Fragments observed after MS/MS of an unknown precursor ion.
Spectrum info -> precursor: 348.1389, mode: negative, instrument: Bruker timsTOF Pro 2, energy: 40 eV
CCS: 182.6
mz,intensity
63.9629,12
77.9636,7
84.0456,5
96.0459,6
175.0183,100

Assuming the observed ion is [M-H]-, M is 348.1389 + 1.0073 = 349.1462 Da.
The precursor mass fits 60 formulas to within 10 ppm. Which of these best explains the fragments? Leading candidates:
C9H25ClFN7O2S -0.4 ppm, 96%
C17H23N3O3S +0.5 ppm, 100%
C25H19NO -1.4 ppm, 86%
C14H24FN3O4S -2.8 ppm, 100%
Tie-break: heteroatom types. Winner C17H23N3O3S (+0.5 ppm, RDBE 8); runner-up C14H24FN3O4S needs more element kinds.
Peak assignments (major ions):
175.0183 C5H7N2O3S-, loss of C12H15N
96.0459 C5H6NO-, loss of C12H16N2O2S
84.0456 C4H6NO-, loss of C13H16N2O2S
77.9636 NO2S-, loss of C17H22N2O
63.9629 O2S-, loss of C17H22N3O
Fragments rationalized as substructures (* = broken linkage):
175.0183 *NS(=O)(=O)c1c(C)noc1C
96.0459 *c1c(C)noc1C
77.9636 *NS(*)(=O)=O
Output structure Cc1noc(C)c1S(=O)(=O)NCc1ccccc1CN1CCCC1, formula C17H23N3O3S.
